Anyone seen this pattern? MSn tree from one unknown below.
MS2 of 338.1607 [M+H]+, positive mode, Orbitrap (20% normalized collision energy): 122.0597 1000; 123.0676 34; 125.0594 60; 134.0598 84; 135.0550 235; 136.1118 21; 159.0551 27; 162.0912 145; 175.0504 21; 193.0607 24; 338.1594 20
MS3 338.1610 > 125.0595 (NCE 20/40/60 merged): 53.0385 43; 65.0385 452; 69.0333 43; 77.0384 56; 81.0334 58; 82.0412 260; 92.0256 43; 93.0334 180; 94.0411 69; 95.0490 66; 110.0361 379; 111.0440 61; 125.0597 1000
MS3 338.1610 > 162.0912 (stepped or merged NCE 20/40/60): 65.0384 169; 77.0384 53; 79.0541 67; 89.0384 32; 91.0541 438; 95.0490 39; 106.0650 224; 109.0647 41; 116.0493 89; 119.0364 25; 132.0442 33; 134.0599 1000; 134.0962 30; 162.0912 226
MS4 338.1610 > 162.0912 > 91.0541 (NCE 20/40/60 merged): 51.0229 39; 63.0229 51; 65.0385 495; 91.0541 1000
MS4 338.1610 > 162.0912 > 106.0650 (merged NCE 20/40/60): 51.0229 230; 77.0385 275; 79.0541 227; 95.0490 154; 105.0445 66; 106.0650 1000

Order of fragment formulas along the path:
C18H20N5O2+ -(C8H8N4O)-> C10H12NO+ -(C3H5NO)-> C7H7+
C18H20N5O2+ -(C8H8N4O)-> C10H12NO+ -(C3H4O)-> C7H8N+
Question: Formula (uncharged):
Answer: C18H19N5O2
Question: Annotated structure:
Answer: n1c(C(=O)N(CC)c2ccccc2C)nnn1-c1ccc(OC)cc1
